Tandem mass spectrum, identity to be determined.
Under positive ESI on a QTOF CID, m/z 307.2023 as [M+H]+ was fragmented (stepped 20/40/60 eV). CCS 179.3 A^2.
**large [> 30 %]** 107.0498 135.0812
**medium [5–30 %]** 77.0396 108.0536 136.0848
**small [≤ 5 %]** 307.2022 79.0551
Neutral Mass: 306.1943
Precursor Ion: C17H27N2O3+
Formula: C17H26N2O3
Groups: carboxylic acid, tertiary amine, benzene ring, piperazine
Smiles: CCOc1ccc(CN2CCN(C(CC)C(=O)O)CC2)cc1
